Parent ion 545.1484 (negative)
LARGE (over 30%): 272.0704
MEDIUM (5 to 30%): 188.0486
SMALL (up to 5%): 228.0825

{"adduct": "[2M-H]-", "formula": "C10H15N3O4S", "smiles": "CCN(C1(C(=O)O)CC1)S(=O)(=O)c1cnn(C)c1", "name": "1-(N-ethyl-1-methyl-1H-pyrazole-4-sulfonamido)cyclopropane-1-carboxylic acid", "instrument": "Bruker timsTOF Pro 2", "collision_energy": "20 eV", "ccs": "218.8"}
